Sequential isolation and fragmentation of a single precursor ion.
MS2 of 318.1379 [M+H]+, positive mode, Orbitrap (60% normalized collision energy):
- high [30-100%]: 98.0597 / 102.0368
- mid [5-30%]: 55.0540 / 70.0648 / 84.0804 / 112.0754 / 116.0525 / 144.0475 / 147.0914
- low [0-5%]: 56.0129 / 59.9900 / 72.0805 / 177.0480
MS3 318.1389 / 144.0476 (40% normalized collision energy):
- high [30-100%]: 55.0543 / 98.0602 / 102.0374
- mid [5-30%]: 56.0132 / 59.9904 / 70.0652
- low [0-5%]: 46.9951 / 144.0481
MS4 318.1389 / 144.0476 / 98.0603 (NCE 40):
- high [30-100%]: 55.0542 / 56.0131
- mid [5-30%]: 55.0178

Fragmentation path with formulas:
C15H20N5OS+, minus C9H10N4 gives C6H10NOS+, minus CH2S gives C5H8NO+
{"formula": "C15H19N5OS", "smiles": "Cc1ccc(-n2nnnc2SCC(=O)N2CCCC2)cc1C"}
